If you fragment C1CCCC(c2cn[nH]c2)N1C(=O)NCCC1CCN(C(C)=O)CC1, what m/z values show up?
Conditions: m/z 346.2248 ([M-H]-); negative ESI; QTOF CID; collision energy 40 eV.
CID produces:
dominant: m/z 150.1038 [C8H12N3-]	176.0831 [C9H10N3O-]
intermediate: m/z 106.0546 [C6H6N2-]	133.0774 [C8H9N2-]
